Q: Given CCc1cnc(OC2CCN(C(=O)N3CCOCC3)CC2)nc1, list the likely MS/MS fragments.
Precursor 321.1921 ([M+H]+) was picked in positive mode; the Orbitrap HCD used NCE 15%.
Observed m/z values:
321.193=0.02 | 197.128=1.00 | 195.113=0.02 | 125.071=0.06 | 114.055=0.03 | 110.060=0.10
